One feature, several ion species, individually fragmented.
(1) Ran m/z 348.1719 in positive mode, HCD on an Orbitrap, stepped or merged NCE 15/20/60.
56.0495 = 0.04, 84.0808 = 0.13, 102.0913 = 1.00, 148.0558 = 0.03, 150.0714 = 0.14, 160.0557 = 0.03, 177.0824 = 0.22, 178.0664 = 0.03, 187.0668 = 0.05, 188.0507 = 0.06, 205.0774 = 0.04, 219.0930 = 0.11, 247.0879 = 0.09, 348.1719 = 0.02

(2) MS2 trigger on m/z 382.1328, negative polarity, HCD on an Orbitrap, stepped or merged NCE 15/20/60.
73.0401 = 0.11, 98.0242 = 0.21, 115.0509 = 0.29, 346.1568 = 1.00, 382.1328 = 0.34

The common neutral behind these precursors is 347.1646 from 348.1719 as [M+H]+; 347.1634 from 382.1328 as [M+Cl]-.
Best-fit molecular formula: C18H22FN3O3. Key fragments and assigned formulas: from the [M+Cl]- precursor, 346.1568 C18H21FN3O3-; 115.0509 C4H7N2O2-; 98.0242 C4H4NO2-. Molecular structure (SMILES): CC(=O)NC(Cc1c[nH]c2cc(F)ccc12)C(=O)N1CCC(CO)C1.
